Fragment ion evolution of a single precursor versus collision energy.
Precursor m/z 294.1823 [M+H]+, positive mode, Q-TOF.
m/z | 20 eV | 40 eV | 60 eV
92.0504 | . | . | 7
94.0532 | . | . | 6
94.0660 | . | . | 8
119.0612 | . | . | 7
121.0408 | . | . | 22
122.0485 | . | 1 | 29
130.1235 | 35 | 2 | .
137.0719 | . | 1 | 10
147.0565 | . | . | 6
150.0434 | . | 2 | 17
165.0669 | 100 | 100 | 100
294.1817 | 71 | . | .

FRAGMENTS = 165.0669 C8H9N2O2+, 150.0434 C7H6N2O2+, 130.1235 C7H16NO+, 122.0485 C6H6N2O+, 121.0408 C6H5N2O+
FORMULA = C15H23N3O3
NAME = 1-(1,4-dimethyl-6-oxo-1,6-dihydropyridin-3-yl)-3-ethyl-3-[(oxolan-2-yl)methyl]urea
SMILES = CCN(CC1CCCO1)C(=O)Nc1cn(C)c(=O)cc1C
